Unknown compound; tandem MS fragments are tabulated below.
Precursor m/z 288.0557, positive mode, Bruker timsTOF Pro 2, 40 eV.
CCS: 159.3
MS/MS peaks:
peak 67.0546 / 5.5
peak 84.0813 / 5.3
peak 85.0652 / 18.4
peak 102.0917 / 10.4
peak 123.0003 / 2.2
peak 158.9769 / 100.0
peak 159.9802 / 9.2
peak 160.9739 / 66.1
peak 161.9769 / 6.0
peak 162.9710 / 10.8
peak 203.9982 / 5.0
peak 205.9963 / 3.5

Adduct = [M+H]+
Formula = C13H15Cl2NO2
Smiles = O=C(Cc1c(Cl)cccc1Cl)NCC1CCCO1
